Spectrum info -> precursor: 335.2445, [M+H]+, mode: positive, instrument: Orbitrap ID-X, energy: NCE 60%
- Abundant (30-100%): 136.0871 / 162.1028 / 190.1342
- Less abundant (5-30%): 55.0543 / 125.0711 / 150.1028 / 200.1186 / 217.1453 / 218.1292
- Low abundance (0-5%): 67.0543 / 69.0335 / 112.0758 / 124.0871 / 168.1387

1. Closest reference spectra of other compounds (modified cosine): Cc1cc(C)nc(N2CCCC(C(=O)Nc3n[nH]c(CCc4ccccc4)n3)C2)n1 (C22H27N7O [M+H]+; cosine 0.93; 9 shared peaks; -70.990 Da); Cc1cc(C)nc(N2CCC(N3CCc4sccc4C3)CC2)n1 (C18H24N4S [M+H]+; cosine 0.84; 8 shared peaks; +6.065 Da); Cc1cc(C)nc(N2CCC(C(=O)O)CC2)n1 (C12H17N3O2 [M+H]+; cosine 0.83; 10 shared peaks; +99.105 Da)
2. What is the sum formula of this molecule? C18H30N4O2
3. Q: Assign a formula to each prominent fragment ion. 218.1292 C12H16N3O+; 217.1453 C12H17N4+; 190.1342 C11H16N3+; 162.1028 C9H12N3+; 150.1028 C8H12N3+; 136.0871 C7H10N3+; 125.0711 C6H9N2O+; 55.0543 C4H7+
4. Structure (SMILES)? CCC(C)C(CO)NC(=O)C1CCCN(c2nc(C)cc(C)n2)C1
